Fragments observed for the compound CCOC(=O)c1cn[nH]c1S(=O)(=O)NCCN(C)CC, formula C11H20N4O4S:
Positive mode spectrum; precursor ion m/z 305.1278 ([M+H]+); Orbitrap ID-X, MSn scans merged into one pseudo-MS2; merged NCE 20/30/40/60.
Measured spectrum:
mz_array: [58.0651,68.0130,86.0963,94.0399,173.9969,200.0125,259.0861,305.1284]
intensity_array: [45,7,91,9,5,22,11,100]
